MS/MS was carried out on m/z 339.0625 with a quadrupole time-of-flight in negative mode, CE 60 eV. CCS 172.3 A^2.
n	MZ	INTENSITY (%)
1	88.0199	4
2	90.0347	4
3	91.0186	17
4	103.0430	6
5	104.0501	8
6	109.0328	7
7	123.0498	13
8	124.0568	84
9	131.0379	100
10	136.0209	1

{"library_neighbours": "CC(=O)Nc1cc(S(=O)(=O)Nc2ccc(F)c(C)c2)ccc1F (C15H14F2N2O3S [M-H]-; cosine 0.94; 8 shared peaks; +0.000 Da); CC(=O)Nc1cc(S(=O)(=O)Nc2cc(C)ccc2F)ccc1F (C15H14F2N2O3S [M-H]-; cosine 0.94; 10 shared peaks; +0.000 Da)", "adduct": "[M-H]-", "formula": "C15H14F2N2O3S", "fragments": "131.0379 C8H5NO-, 124.0568 C7H7FN-, 104.0501 C7H6N-, 103.0430 C7H5N-, 90.0347 C6H4N-", "smiles": "CC(=O)Nc1cc(S(=O)(=O)Nc2ccc(C)c(F)c2)ccc1F", "name": "N-{2-fluoro-5-[(3-fluoro-4-methylphenyl)sulfamoyl]phenyl}acetamide"}
